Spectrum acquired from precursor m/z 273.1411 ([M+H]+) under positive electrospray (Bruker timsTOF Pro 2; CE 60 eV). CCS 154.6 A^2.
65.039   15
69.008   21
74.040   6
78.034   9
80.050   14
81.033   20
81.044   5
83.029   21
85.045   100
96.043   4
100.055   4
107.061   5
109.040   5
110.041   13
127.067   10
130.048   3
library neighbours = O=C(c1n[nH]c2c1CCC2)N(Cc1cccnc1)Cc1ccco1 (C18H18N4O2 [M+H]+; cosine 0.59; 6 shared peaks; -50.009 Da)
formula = C13H18F2N2O2
rdbe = 5
smiles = CCOC1CC(c2nc(C3CCC(F)(F)C3)no2)C1
